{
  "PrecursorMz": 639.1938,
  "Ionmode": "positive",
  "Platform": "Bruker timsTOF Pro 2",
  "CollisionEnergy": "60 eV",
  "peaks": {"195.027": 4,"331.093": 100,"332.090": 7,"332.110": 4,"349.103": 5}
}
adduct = [2M+Na]+
formula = C15H12N6O2
fragments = 195.027 C8H4N4NaO+
groups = amide, benzene ring, pyrazole
smiles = NC(=O)c1nccnc1C(=O)Nc1cnn(-c2ccccc2)c1
